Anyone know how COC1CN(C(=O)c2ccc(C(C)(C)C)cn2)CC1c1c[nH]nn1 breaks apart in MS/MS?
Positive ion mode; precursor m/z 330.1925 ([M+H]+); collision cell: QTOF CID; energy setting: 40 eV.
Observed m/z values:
80.0501,4  92.0501,4  107.0608,3  107.0861,3  108.0686,14  134.0966,100  152.1072,8  162.0915,9  191.1184,3  213.1389,3  217.1343,3  222.1028,3  226.1356,3  236.1183,5  237.1253,7  242.1409,2  243.1493,2  252.1501,5
